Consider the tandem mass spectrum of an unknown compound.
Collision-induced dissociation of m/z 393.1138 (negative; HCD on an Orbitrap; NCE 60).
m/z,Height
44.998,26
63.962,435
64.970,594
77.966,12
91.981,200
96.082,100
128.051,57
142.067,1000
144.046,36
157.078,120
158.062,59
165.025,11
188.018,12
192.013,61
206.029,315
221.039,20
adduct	[M+HCOO]-
neutral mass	348.1144
precursor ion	C18H21N2O6S-
fragments	142.067 C10H8N-; 64.970 HO2S-; 63.962 O2S-
formula	C17H20N2O4S
rdbe	9
groups	carboxylic acid, sulfonamide, benzene ring, pyridine, pyrrolidine
smiles	CCC1C(C(=O)O)CCN1S(=O)(=O)c1c(C)ccc2cccnc12
name	2-ethyl-1-[(7-methylquinolin-8-yl)sulfonyl]pyrrolidine-3-carboxylic acid
